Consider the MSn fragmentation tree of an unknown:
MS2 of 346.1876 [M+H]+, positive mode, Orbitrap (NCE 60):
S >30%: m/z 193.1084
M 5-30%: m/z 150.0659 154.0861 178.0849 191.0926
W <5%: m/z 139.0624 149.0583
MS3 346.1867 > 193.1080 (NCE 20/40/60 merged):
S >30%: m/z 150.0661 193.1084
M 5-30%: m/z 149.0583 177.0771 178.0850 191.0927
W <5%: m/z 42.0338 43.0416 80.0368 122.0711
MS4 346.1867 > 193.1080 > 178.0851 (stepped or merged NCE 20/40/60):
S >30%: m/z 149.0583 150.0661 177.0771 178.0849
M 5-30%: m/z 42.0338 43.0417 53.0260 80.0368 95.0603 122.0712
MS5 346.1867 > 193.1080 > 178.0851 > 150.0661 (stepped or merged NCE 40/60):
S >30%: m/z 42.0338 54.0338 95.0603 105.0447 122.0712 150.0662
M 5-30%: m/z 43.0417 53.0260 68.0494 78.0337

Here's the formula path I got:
C17H24N5O3+ -(C8H11NO2)-> C9H13N4O+ -(CH3)-> C8H10N4O+ -(CH2N)-> C7H8N3O+
{"formula": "C17H23N5O3", "smiles": "COc1cc(NC(=O)Nc2c(C)nc(N(C)C)nc2C)cc(OC)c1"}
